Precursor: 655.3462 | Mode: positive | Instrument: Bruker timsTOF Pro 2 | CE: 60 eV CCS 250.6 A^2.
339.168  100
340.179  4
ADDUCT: [2M+Na]+
FORMULA: C18H24N2O3
FRAGMENTS: 339.168 C18H24N2NaO3+
